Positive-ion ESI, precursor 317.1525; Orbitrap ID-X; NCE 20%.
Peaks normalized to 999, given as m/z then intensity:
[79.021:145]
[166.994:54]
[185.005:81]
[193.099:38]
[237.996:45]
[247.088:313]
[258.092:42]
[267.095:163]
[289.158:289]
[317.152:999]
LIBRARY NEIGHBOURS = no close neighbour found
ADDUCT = [M+H-H2O]+
NEUTRAL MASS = 334.1562
FORMULA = C14H26N2O5S
FRAGMENTS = 289.158 C13H25N2O3S+; 79.021 C2H7OS+
SMILES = CCCS(=O)(=O)N1CCN(C(=O)CC(C)(C)CC(=O)O)CC1
